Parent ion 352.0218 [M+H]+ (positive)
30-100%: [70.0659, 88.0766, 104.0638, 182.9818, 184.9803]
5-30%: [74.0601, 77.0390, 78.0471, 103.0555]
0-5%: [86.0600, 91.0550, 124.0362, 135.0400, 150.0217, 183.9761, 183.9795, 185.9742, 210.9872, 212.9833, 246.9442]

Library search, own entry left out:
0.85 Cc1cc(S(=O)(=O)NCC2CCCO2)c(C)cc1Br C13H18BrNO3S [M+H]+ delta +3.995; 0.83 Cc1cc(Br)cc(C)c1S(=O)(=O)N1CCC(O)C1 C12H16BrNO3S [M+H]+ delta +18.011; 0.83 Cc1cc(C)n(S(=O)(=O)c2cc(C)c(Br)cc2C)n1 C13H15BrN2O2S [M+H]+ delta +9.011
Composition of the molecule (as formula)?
C12H18BrNO4S
Give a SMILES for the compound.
Cc1cc(C)c(S(=O)(=O)N(CCO)CCO)cc1Br
MS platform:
Bruker timsTOF Pro 2
Collision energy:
40 eV
Collision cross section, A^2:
164.8
